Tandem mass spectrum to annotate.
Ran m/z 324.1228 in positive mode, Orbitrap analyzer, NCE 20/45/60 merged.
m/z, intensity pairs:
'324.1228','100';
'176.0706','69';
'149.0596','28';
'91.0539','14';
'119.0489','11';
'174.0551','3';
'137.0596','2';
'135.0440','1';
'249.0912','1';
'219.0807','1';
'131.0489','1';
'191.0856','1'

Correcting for [M+H]+, the parent compound comes out at 324.1228 - 1.0073 = 323.1155 Da.
Filtering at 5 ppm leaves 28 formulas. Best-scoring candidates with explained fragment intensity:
C19H17NO4 -0.7 ppm, 100%
C14H18ClN5O2 +1.9 ppm, 99%
C13H18N5O3P +2.5 ppm, 100%
C12H14FN7O3 +4.0 ppm, 99%
Result: C19H17NO4 (-0.7 ppm, RDBE 12). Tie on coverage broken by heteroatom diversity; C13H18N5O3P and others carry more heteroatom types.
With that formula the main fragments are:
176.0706 C10H10NO2+, loss of C9H8O2
149.0596 C9H9O2+, loss of C10H9NO2
119.0489 C8H7O+, loss of C11H11NO3
91.0539 C7H7+, loss of C12H11NO4; benzyl/tropylium
Which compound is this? (S)-Stylopine, C19H17NO4, SMILES c1cc2c(c3c1CC1c4cc5c(cc4CCN1C3)OCO5)OCO2.
Ontology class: Protoberberine alkaloids and derivatives
Family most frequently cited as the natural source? Papaveraceae
